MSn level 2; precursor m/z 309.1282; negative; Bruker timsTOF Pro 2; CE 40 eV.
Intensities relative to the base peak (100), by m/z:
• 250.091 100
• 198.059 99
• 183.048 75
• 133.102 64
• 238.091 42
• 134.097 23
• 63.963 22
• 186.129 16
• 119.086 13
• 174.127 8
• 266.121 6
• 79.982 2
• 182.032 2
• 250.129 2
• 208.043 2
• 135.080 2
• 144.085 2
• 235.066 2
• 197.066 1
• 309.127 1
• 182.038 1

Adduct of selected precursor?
[M-H]-
Which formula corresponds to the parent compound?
C15H22N2O3S
Please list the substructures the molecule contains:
amide, sulfonamide, benzene ring
What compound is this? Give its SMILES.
CC(C)c1ccc(S(=O)(=O)NC2(CC(N)=O)CCC2)cc1
